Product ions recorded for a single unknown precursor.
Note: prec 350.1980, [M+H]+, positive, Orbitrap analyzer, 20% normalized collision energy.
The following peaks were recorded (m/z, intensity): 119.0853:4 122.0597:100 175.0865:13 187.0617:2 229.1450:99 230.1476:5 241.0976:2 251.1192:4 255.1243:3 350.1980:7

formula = C20H23N5O
smiles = Cc1cc(C(=O)N2CCC(c3nc(-c4ccccc4)n[nH]3)CC2)c(C)[nH]1
